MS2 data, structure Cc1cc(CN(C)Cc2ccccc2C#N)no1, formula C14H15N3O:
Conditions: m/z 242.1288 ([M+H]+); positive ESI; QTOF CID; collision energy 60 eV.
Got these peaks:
tall [over 30%] at m/z 116.050, 89.039.
short [up to 5%] at m/z 63.023.
CCS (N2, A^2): 153.2
